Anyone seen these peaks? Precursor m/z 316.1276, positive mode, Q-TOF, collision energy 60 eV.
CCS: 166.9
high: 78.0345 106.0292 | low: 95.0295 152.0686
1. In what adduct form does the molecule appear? [M+H]+
2. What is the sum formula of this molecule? C14H16F3N3O2
3. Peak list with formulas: 106.0292 C6H4NO+
4. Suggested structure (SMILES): CC(=O)NC1CCC(C(F)(F)F)N(C(=O)c2cccnc2)C1
